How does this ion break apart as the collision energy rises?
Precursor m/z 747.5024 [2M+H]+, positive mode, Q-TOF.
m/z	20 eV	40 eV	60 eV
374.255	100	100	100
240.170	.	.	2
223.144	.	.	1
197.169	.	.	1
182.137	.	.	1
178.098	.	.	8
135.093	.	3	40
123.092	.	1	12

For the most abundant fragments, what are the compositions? 374.255 C20H32N5O2+; 135.093 C8H11N2+; 123.092 C7H11N2+. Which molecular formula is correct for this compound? C20H31N5O2. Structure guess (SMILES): CC(=O)N1CCN(C(=O)NCc2cnc3n2CCCC3)CC12CCCCC2. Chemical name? 1-acetyl-N-({5H,6H,7H,8H-imidazo[1,2-a]pyridin-3-yl}methyl)-1,4-diazaspiro[5.5]undecane-4-carboxamide.
